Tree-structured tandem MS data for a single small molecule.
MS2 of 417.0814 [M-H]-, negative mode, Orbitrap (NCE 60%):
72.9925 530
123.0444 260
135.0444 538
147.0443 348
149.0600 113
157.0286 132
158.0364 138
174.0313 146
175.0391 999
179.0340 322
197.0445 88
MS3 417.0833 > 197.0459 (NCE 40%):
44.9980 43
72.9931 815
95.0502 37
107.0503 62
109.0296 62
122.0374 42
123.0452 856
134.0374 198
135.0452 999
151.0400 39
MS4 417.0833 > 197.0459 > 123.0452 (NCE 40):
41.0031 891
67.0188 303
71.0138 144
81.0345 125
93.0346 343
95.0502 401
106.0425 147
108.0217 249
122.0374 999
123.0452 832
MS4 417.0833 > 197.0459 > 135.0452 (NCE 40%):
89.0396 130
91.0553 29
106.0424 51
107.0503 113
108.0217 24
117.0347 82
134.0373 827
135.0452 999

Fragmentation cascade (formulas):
C20H17O10- -(C11H8O5)-> C9H9O5- -(C2H2O3)-> C7H7O2-
C20H17O10- -(C11H8O5)-> C9H9O5- -(CH2O3)-> C8H7O2-
1. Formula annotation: C20H18O10
2. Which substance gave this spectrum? Salvianolic acid D
3. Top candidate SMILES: O=C(O)Cc1c(C=CC(=O)OC(Cc2ccc(O)c(O)c2)C(=O)O)ccc(O)c1O
